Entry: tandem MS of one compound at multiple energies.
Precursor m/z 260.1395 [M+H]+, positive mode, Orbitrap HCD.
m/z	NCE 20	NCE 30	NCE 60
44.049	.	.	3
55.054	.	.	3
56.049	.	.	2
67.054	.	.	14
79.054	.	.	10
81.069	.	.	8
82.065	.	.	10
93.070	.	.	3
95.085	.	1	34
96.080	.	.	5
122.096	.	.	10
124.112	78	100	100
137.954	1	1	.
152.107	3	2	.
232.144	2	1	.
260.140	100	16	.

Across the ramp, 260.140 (C14H18N3O2+) is the base peak at the low end and 124.112 (C8H14N+) at the high end.
Fragments: 124.112 C8H14N+; 95.085 C7H11+; 67.054 C5H7+
Formula: C14H17N3O2
Name: rac-(3aR,7aS)-3a-[3-(furan-3-yl)-1,2,4-oxadiazol-5-yl]-octahydro-1H-indole
Smiles: c1cc(-c2noc(C34CCCCC3NCC4)n2)co1
